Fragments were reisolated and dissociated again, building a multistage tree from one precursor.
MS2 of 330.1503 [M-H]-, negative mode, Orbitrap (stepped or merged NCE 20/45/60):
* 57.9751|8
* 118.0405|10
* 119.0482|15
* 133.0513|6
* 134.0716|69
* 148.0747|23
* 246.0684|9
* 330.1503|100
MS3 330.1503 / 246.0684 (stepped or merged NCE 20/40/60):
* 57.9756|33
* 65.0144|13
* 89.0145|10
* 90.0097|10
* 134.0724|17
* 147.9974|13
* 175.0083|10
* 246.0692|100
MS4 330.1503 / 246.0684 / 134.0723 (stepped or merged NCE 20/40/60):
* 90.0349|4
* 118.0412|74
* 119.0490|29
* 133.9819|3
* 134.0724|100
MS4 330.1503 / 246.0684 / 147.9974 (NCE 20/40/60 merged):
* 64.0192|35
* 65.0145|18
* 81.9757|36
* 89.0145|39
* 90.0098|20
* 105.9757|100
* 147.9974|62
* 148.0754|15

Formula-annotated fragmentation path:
C15H20N7S-, minus C5H10N gives C10H10N6S-
formula: C15H21N7S
smiles: CC(C)c1cc(-c2nn3c(CN4CCCCC4)nnc3s2)n[nH]1
